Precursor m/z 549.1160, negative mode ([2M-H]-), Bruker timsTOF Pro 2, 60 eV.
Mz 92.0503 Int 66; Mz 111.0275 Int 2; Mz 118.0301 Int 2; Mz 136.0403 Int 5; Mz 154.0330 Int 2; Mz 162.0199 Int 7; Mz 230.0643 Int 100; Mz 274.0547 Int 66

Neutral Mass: 275.0616
Formula: C14H13NO3S
Fragments: 274.0547 C14H12NO3S-; 230.0643 C13H12NOS-; 162.0199 C8H4NO3-; 136.0403 C7H6NO2-; 92.0503 C6H6N-
Groups: carboxylic acid, amide, benzene ring, thiophene
Smiles: CC(C(=O)Nc1cccc(C(=O)O)c1)c1ccsc1
Name: 3-[2-(thiophen-3-yl)propanamido]benzoic acid
